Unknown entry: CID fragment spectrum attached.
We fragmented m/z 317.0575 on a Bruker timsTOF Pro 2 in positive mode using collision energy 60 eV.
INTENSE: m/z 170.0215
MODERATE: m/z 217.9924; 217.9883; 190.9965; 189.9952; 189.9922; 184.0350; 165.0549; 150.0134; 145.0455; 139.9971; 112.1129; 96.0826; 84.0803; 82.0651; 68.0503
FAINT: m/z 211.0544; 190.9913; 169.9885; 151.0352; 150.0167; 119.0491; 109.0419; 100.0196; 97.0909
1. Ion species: [M+H-H2O]+
2. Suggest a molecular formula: C13H13F3N2O3S
3. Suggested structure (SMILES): c1cc(S(=O)(=O)N(C)C2(CO)CC2)c(C#N)cc1C(F)(F)F
4. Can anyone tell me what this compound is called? 2-cyano-N-[1-(hydroxymethyl)cyclopropyl]-N-methyl-4-(trifluoromethyl)benzene-1-sulfonamide
